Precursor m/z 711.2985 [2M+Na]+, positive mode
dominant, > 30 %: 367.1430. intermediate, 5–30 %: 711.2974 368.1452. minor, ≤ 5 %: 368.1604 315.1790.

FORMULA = C19H21FN2O3
INSTRUMENT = Bruker timsTOF Pro 2
COLLISION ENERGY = 20 eV
CCS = 269.6
